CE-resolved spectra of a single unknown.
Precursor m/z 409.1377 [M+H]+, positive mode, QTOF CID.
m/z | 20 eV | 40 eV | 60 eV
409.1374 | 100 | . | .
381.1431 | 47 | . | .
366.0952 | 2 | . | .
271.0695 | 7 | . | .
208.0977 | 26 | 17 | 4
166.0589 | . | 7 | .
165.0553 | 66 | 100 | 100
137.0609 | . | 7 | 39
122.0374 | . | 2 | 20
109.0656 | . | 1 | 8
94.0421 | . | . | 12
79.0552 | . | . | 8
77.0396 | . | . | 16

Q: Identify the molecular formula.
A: C20H19F3N2O4
Q: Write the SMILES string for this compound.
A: COc1ccc(C(=O)N2CCNC(=O)C2c2ccc(C(F)(F)F)cc2)cc1OC
